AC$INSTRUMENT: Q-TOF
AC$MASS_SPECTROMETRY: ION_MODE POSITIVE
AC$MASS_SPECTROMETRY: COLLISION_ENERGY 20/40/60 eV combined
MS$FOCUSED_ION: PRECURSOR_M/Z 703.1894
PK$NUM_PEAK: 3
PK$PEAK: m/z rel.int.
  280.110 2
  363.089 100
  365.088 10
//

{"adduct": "[2M+Na]+", "formula": "C17H16N4O2S"}
